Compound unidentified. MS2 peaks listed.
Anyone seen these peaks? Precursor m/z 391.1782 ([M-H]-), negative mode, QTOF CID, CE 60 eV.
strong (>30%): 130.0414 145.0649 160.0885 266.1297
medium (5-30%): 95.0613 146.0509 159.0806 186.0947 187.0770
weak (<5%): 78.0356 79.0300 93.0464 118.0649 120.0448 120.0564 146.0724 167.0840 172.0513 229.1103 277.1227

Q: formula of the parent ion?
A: C22H23N4O3-
Q: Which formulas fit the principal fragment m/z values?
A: 187.0770 C12H11O2-; 160.0885 C9H10N3-; 159.0806 C11H11O-; 145.0649 C10H9O-; 120.0448 C7H6NO-
Q: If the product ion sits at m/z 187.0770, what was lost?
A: C10H12N4O
Q: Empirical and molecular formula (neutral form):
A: C22H24N4O3
Q: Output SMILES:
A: Cc1cc(C)n2nc(C)c(C(=O)N3CCC(C(=O)O)(c4ccccc4)CC3)c2n1
Q: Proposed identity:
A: 4-phenyl-1-{2,5,7-trimethylpyrazolo[1,5-a]pyrimidine-3-carbonyl}piperidine-4-carboxylic acid
